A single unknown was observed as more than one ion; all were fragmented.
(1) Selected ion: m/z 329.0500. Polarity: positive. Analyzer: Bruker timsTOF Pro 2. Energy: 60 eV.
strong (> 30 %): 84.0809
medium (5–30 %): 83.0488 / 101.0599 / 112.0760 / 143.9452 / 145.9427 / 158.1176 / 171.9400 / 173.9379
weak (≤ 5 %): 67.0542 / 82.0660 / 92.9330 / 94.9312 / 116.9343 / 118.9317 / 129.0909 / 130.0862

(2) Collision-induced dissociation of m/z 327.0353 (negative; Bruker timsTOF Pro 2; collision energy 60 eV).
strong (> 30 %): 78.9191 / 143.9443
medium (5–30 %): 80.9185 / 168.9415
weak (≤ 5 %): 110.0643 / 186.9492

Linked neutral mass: 328.0427 from 329.0500 as [M+H]+; 328.0426 from 327.0353 as [M-H]-
Formula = C13H17BrN2O3
Fragments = from the [M-H]- precursor, 168.9415 C5H2BrN2-; 143.9443 C4H3BrN-; 78.9191 Br-
Smiles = CCOC(=O)C1CCCN(C(=O)c2cc(Br)c[nH]2)C1
